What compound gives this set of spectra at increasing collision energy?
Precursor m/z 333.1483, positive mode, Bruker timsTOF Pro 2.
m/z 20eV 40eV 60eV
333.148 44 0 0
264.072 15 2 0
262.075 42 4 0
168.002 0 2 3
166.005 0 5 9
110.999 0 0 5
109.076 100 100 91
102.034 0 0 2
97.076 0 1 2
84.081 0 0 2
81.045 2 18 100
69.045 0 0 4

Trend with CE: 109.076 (C6H9N2+) dominant early, 81.045 (C4H5N2+) dominant late.
Which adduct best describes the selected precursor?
[M+H]+
Assigned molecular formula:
C17H21ClN4O
Top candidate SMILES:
CCn1ccnc1CNc1ccc(Cl)cc1C(=O)N1CCCC1
